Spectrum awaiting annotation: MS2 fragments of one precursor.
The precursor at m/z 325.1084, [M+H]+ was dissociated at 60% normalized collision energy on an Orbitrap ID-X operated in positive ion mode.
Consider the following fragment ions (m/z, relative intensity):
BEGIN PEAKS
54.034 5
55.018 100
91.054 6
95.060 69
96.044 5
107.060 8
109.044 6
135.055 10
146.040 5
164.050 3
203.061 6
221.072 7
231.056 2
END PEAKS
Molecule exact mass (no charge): 324.1023. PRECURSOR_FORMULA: C17H14FN4O2+. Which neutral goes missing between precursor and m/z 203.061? C6H6N2O. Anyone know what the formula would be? C17H13FN4O2. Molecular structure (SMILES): O=C(Cn1cnc(-c2ccc(F)cc2)cc1=O)Nc1ccccn1.
